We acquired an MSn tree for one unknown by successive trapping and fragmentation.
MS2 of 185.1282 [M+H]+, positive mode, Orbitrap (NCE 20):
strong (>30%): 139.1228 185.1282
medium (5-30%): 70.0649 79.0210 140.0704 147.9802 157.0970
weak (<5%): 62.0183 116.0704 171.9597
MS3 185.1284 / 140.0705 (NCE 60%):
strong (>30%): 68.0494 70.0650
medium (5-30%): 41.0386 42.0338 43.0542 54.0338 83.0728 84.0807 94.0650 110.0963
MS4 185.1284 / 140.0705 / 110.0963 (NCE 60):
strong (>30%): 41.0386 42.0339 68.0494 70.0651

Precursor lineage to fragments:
C9H17N2O2+, minus C2H7N gives C7H10NO2+
formula	C9H16N2O2
smiles	O=C(O)C1CCCN1C1CCNC1
